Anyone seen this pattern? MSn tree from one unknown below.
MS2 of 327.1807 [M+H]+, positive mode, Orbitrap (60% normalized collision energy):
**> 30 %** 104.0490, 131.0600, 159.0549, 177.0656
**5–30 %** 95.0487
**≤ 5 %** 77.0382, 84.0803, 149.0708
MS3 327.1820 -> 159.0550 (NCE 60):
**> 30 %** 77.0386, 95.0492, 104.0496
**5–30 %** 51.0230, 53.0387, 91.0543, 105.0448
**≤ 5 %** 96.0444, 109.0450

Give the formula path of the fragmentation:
C18H23N4O2+ -(C9H16N2O)-> C9H7N2O+
{"formula": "C18H22N4O2", "smiles": "Cc1cc(C(=O)N2CCCC(C(=O)NC3CC3)C2)c2[nH]ncc2c1", "name": "N-cyclopropyl-1-(5-methyl-2H-indazole-7-carbonyl)piperidine-3-carboxamide"}
